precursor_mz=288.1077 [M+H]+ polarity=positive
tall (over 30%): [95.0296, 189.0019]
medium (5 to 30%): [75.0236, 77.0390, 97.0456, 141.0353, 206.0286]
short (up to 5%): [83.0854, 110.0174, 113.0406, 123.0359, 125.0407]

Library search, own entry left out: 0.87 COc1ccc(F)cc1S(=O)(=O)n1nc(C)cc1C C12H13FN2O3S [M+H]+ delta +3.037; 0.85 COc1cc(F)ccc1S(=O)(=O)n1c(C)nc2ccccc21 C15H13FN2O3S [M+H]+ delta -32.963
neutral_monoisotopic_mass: 287.0991
From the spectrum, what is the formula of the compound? C13H18FNO3S
Major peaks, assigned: 206.0286 C7H9FNO3S+; 189.0019 C7H6FO3S+; 97.0456 C6H6F+; 95.0296 C6H4F+; 77.0390 C6H5+
Identify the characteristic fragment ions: 77.0390 = phenyl
Compound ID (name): N-cyclohexyl-5-fluoro-2-methoxybenzene-1-sulfonamide
Give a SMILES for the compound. c1(F)ccc(OC)c(S(=O)(=O)NC2CCCCC2)c1
Instrument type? Bruker timsTOF Pro 2
Energy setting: 20/40/60 eV combined
Collision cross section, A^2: 229.2
